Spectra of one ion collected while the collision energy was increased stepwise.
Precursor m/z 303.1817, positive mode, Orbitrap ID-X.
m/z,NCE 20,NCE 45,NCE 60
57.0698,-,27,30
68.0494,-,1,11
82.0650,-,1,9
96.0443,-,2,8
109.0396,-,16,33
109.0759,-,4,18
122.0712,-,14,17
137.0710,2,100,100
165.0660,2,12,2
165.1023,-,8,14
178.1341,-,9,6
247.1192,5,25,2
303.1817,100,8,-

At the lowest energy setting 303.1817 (C16H23N4O2+) is the base peak; at the highest, 137.0710 (C7H9N2O+) is.
{"adduct": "[M+H]+", "fragments": "247.1192 C12H15N4O2+; 165.1023 C9H13N2O+; 165.0660 C8H9N2O2+; 137.0710 C7H9N2O+; 122.0712 C6H8N3+; 109.0759 C6H9N2+; 109.0396 C5H5N2O+; 68.0494 C4H6N+", "formula": "C16H22N4O2", "smiles": "C(C)(C)(C)c1cc(C(=O)N(C)c2ccc(OC)nc2)n(C)n1"}
